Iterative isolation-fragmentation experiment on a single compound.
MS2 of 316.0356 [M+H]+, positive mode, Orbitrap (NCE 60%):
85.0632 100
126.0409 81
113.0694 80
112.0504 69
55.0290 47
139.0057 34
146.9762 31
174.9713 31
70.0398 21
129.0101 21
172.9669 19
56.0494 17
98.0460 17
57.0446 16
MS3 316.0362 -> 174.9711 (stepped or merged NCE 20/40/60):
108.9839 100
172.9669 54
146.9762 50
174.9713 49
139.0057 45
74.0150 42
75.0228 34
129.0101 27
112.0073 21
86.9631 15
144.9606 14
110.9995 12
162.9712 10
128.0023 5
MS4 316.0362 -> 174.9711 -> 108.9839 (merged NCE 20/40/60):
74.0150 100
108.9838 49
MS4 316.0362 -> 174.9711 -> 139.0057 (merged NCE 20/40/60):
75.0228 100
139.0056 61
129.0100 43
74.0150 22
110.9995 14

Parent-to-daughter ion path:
C11H12Cl2N5O2+ -(C4H7N5O)-> C7H5Cl2O+ -(CH3ClO)-> C6H2Cl+
Deduce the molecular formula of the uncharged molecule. C11H11Cl2N5O2
Resolved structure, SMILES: CCn1nnc(NC(=O)COc2ccc(Cl)cc2Cl)n1
